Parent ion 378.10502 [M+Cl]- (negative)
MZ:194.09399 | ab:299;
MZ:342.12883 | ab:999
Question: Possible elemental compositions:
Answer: C18H21N3O2S (+0.5 ppm), C14H24ClF2NO4 (-1.7 ppm), C15H22FN3O3S (-2.8 ppm); 31 CHNOPSFCl formulas within 5 ppm
Question: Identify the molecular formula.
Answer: C18H21N3O2S
Question: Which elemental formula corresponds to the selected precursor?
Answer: C18H21ClN3O2S-
Question: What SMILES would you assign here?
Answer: CC(=O)N1CCC(C(=O)Nc2nc(-c3ccccc3C)cs2)CC1
Question: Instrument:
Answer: Orbitrap ID-X
Question: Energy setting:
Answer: merged NCE 15/20/60
